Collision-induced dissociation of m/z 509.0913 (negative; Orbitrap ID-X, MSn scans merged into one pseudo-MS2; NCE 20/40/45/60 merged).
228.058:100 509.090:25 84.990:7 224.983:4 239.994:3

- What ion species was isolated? [M-H]-
- Formula: C24H22ClF3N2O3S
- Identify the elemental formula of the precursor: C24H21ClF3N2O3S-
- Name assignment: RTC-5
- Please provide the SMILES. O=S(=O)(NCCCN1c2ccccc2CCc2ccc(Cl)cc21)c1ccc(OC(F)(F)F)cc1
